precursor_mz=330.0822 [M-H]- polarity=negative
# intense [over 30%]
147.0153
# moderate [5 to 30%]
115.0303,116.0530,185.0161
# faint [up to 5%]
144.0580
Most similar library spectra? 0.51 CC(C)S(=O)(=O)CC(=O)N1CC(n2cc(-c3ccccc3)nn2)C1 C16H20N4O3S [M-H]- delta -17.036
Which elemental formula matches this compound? C18H13N5S
Major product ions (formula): 144.0580 C8H6N3-
2D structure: c1cccn2cc(CSc3nnc(-c4ccccc4)[nH]3)c(C#N)c12
Which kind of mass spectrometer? Bruker timsTOF Pro 2
CE: 60 eV
Collision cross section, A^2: 179.8
